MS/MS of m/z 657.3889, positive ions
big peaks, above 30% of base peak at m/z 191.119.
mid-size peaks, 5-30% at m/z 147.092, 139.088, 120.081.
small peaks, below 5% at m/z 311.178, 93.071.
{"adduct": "[2M+H]+", "neutral_mass": "328.1899", "formula": "C18H24N4O2", "groups": "amide; pyridine; morpholine; pyrazole", "smiles": "Cc1n[nH]c(C)c1C1COCCN1C(=O)c1cccc(C(C)C)n1", "instrument": "Bruker timsTOF Pro 2", "collision_energy": "60 eV", "ccs": "250.2"}
